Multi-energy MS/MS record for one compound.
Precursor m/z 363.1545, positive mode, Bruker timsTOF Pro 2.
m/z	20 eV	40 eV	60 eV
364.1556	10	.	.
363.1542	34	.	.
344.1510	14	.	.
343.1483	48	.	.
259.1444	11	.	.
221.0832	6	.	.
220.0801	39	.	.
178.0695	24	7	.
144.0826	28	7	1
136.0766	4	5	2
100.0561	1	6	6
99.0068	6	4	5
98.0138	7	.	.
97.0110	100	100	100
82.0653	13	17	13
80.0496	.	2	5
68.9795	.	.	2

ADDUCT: [M+H]+
FRAGMENTS: 343.1483 C19H23N2O2S+, 259.1444 C15H19N2O2+, 144.0826 C7H11FNO+, 97.0110 C5H5S+, 82.0653 C5H8N+
FORMULA: C19H23FN2O2S
NAME: 2-(3-fluoropiperidin-4-yl)-N-(4-methoxyphenyl)-N-[(thiophen-2-yl)methyl]acetamide
SMILES: c1(CN(C(=O)CC2CCNCC2F)c2ccc(OC)cc2)cccs1
